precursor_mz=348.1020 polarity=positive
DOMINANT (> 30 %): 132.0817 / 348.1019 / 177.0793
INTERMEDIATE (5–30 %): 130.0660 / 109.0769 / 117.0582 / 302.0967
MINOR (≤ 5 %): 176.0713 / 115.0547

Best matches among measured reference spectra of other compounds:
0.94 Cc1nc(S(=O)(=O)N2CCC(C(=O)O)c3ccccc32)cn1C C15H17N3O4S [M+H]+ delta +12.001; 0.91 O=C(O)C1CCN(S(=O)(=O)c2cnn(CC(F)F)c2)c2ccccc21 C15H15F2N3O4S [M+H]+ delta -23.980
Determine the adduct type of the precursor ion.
[M+H]+
Candidate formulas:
C16H17N3O4S (+2.2 ppm), C15H19ClFNO5 (+3.3 ppm), C11H24Cl2N3O3P (+4.3 ppm), C14H16F3N3O2S (+9.2 ppm); 86 CHNOPSFCl formulas within 10 ppm
Elemental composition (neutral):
C16H17N3O4S
Output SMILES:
O=S(=O)(c1cnc2n1CCC2)N1CCC(C(=O)O)c2ccccc21
MS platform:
Bruker timsTOF Pro 2
Collision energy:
20/40/60 eV combined
CCS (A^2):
170.9
